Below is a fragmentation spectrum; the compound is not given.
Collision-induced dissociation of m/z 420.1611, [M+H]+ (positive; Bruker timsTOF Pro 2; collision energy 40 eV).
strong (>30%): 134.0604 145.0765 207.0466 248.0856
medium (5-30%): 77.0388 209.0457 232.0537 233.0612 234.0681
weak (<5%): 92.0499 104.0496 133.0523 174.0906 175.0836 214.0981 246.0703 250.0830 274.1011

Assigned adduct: [M+H]+. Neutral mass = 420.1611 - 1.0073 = 419.1538 Da.
Note: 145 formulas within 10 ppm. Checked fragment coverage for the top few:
C18H22FN7O2S -0.4 ppm, 100%
C18H19F6N5 -1.5 ppm, 98%
C19H26N5O2PS -1.6 ppm, 100%
C20H26ClN5OS -2.0 ppm, 100%
C21H21N7OS +2.4 ppm, 100%
Fragment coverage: C21H21N7OS equals C18H22FN7O2S. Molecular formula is C21H21N7OS (+2.4 ppm, RDBE 15).
Subformula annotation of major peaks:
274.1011 C14H16N3OS+, loss of C7H6N4
248.0856 C12H14N3OS+, loss of C9H8N4
234.0681 C11H12N3OS+, loss of C10H10N4
232.0537 C11H10N3OS+, loss of C10H12N4
214.0981 C12H12N3O+, loss of C9H10N4S
77.0388 C6H5+, loss of C15H17N7OS; phenyl
Fragment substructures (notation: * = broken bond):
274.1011 *C(C)Sc1nnc(-c2ccc(OC)cc2)n1CC=C
248.0856 *Sc1nnc(-c2ccc(OC)cc2)n1CC=C
234.0681 *C(C)Sc1nnc(-c2ccc(OC)cc2)n1*
214.0981 *c1nnc(-c2ccc(OC)cc2)n1CC=C
The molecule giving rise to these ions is C=CCn1c(SC(C)c2nnnn2-c2ccccc2)nnc1-c1ccc(OC)cc1 (C21H21N7OS).
